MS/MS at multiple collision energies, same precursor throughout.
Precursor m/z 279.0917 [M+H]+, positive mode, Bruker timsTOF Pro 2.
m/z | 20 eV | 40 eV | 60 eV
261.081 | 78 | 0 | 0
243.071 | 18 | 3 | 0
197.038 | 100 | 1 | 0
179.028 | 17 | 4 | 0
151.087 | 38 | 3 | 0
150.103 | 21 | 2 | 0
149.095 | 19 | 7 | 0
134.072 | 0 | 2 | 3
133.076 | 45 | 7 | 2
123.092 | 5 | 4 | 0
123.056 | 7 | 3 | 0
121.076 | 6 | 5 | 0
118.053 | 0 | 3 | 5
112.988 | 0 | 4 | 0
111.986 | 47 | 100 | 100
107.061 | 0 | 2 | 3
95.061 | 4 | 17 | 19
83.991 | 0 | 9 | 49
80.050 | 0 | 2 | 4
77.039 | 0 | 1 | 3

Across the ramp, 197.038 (C8H9N2O2S+) is the base peak at the low end and 111.986 (C4H2NOS+) at the high end.
1. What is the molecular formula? C12H14N4O2S
2. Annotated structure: Cn1cc(C2OCCC2NC(=O)c2cscn2)cn1
